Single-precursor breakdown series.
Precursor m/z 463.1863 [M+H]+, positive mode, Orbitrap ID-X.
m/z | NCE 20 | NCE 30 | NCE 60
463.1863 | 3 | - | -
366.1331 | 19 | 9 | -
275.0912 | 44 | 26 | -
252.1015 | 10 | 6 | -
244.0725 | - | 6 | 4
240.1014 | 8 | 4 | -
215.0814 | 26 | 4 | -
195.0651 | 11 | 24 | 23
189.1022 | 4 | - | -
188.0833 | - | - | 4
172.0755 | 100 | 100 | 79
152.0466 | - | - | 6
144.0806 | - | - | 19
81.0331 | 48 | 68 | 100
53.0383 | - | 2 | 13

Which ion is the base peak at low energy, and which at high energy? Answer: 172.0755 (C11H10NO+) and 81.0331 (C5H5O+), respectively.
fragments: 366.1331 C21H20NO5+, 275.0912 C15H15O5+, 252.1015 C16H14NO2+, 215.0814 C12H11N2O2+, 195.0651 C10H11O4+, 172.0755 C11H10NO+, 144.0806 C10H10N+, 81.0331 C5H5O+
formula: C26H26N2O6
name: N-(2-furylmethyl)-N-[(2-hydroxy-7-methyl-3-quinolinyl)methyl]-3,4,5-trimethoxybenzamide
smiles: COc1cc(C(=O)N(Cc2ccco2)Cc2cc3ccc(C)cc3[nH]c2=O)cc(OC)c1OC
